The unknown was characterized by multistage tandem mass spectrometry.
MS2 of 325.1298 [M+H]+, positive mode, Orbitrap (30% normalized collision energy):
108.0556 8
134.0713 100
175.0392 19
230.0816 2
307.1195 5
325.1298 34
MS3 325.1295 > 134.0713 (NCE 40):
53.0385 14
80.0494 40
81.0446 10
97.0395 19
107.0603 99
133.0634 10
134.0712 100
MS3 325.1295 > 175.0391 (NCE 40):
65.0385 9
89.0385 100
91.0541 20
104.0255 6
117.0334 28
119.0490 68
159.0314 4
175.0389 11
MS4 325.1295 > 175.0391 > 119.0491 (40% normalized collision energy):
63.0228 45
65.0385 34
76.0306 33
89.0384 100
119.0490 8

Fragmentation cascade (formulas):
C17H17N4O3+ -(C10H9NO3)-> C7H8N3+
C17H17N4O3+ -(C7H10N4)-> C10H7O3+ -(C2O2)-> C8H7O+
Question: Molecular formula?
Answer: C17H16N4O3
Question: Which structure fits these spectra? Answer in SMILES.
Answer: c1cc(OC)c2oc(C(=O)NC3CN(c4cnccn4)C3)cc2c1
Question: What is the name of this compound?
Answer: 7-methoxy-N-[1-(pyrazin-2-yl)azetidin-3-yl]-1-benzofuran-2-carboxamide
